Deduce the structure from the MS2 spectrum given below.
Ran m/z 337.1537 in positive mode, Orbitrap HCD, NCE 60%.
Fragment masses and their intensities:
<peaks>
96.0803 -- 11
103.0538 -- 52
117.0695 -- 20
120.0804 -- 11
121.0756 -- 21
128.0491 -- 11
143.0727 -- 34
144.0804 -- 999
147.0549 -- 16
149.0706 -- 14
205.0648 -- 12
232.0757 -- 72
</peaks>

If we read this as [M+H]+, the neutral should be 337.1537 - 1.0073 = 336.1464 Da.
Of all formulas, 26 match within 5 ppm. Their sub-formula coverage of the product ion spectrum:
C14H21N6O2P +0.2 ppm, 100%
C15H21ClN6O -0.3 ppm, 99%
C13H17FN8O2 +1.7 ppm, 100%
C20H20N2O3 -2.9 ppm, 100%
Tied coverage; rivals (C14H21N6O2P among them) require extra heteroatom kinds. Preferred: C20H20N2O3, -2.9 ppm, RDBE 12.
Fragment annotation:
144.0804 C10H10N+, loss of C10H11NO3
143.0727 C10H9N+, loss of C10H12NO3
103.0538 C8H7+, loss of C12H14N2O3
Each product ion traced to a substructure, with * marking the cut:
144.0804 *Cn1c(C)cc2ccccc21
143.0727 *Cn1c(C)cc2ccccc21
103.0538 *C(*)Cc1ccccc1
Conclusion: EiM08-12773, C20H20N2O3, Cc1cc2ccccc2n1CC(=O)NC(Cc1ccccc1)C(=O)O.
Which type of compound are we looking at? Organic acids and derivatives > Carboxylic acids and derivatives > Amino acids, peptides, and analogues
